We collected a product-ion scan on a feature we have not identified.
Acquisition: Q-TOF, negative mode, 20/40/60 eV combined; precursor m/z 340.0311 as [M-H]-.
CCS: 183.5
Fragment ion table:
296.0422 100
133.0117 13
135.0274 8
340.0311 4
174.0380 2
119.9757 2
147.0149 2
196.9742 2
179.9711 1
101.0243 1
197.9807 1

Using [M-H]-, the arithmetic 340.0311 + 1.0073 gives 341.0384 Da for M.
105 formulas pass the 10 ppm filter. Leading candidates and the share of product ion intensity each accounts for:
C9H16ClN5O3S2 +0.2 ppm, 100%
C11H13F2NO7S +0.9 ppm, 100%
C14H15NO5S2 -2.3 ppm, 100%
Tied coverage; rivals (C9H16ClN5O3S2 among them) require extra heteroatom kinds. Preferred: C14H15NO5S2, -2.3 ppm, RDBE 8.
My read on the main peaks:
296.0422 C13H14NO3S2-, loss of carbon dioxide (CO2)
135.0274 C8H7S-, loss of C6H7NO5S
133.0117 C8H5S-, loss of C6H9NO5S
Substructures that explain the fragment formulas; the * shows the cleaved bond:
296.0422 *CC1COCCN1S(=O)(=O)c1csc2ccccc12
135.0274 *c1csc2ccccc12
133.0117 *c1csc2ccccc12
The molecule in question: 2-[4-(1-benzothiophene-3-sulfonyl)morpholin-3-yl]acetic acid (C14H15NO5S2), SMILES O=C(O)CC1COCCN1S(=O)(=O)c1csc2ccccc12.
